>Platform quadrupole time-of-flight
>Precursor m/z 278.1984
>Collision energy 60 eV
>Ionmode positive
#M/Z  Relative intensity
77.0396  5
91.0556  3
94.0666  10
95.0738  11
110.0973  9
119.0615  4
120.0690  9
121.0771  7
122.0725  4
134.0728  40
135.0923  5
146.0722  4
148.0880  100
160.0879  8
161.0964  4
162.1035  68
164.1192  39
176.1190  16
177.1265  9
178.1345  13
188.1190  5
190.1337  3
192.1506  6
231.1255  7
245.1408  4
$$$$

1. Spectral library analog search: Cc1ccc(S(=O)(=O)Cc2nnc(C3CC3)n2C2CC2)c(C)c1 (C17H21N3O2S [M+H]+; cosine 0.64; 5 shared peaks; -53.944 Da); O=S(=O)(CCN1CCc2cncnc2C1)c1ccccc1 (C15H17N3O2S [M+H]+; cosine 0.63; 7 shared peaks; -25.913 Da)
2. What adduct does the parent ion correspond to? [M+H]+
3. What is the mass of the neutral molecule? 277.1903
4. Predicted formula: C14H23N5O
5. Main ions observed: 162.1035 C9H12N3+, 148.0880 C8H10N3+, 134.0728 C7H8N3+
6. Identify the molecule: 4-(4-tert-butylpyrimidin-2-yl)-1,4-diazepane-1-carboxamide
7. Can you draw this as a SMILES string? CC(C)(C)c1ccnc(N2CCCN(C(N)=O)CC2)n1
